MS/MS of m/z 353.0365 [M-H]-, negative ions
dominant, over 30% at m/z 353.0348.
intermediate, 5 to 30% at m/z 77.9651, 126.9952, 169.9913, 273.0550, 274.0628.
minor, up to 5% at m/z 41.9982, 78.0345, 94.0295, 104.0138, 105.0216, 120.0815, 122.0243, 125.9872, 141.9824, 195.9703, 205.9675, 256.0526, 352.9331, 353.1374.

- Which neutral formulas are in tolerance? C21H7FN2O3 (-0.8 ppm), C18H11ClF4O (+0.9 ppm), C15H15ClN2O4S (-0.9 ppm), C13H9ClF2N6O2 (-1.6 ppm), C11H13F2N2O7P (+2.6 ppm); 78 CHNOPSFCl formulas within 5 ppm
- From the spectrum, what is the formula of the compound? C15H15ClN2O4S
- Parent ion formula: C15H14ClN2O4S-
- Compound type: Benzene and substituted derivatives / Anilides
- What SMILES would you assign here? N(C(=O)c1cc(S(N)(=O)=O)c(Cl)cc1O)c1c(C)cccc1C
- Library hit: Xipamide
- Instrument: Orbitrap ID-X
- CE: NCE 20/45/60 merged
